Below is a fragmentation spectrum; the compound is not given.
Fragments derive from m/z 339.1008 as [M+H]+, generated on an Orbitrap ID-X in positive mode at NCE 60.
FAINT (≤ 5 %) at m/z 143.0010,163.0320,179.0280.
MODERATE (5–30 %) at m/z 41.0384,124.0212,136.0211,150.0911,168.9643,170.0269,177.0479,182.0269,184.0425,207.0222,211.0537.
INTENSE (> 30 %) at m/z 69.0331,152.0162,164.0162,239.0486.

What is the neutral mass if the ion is [M+H]+? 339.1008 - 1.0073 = 338.0935 Da.
Got 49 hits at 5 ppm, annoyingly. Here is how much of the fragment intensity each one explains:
C13H20F2N2O2S2 +0.3 ppm, 86%
C15H18N2O5S -0.4 ppm, 99%
C13H12F2N6O3 -1.1 ppm, 74%
C14H16FN4O3P -2.6 ppm, 75%
C9H19N6O4PS +2.7 ppm, 96%
The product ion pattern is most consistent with C15H18N2O5S (mass error -0.4 ppm, RDBE 8).
Assigned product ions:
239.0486 C10H11N2O3S+, loss of C5H8O2
170.0269 C7H8NO2S+, loss of C8H11NO3
164.0162 C8H6NOS+, loss of C7H13NO4
152.0162 C7H6NOS+, loss of C8H13NO4
69.0331 C4H5O+, loss of C11H14N2O4S
Pretty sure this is COC(=O)c1c(NC(=O)C2CC2)sc2c1CCN(C(=O)OC)C2 - formula checks out as C15H18N2O5S.
Isomers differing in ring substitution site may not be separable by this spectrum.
